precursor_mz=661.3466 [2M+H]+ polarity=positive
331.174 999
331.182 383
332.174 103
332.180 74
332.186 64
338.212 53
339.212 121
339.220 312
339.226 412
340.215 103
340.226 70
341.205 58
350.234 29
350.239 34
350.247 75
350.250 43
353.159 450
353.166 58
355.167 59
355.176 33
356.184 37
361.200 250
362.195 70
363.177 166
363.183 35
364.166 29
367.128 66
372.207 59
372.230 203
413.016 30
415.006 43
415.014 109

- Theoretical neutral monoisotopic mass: 330.1692
- Formula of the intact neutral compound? C17H22N4O3
- Which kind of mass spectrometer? Bruker timsTOF Pro 2
- Energy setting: 20 eV
- CCS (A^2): 261.8
